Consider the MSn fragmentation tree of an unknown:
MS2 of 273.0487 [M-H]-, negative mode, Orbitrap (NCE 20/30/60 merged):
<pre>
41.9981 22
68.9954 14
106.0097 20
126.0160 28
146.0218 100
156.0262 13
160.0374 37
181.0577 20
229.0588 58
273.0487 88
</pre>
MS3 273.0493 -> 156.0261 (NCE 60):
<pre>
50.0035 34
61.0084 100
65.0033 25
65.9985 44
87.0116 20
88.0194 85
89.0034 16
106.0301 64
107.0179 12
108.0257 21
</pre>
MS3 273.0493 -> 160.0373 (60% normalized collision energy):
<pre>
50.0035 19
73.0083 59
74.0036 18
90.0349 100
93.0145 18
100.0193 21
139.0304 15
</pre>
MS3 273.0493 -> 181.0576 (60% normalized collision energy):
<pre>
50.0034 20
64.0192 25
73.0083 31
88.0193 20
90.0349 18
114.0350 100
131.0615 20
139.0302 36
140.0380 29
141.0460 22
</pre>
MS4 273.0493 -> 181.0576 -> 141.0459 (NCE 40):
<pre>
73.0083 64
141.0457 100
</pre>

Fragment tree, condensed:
C11H8F3N2O3- -(C4H4FNO2)-> C7H4F2NO-
C11H8F3N2O3- -(C2HFO3)-> C9H7F2N2- -(F2H2)-> C9H5N2-
Formula: C11H9F3N2O3
Smiles: c1cc(C(F)(F)F)cnc1C(=O)NC1(C(=O)O)CC1
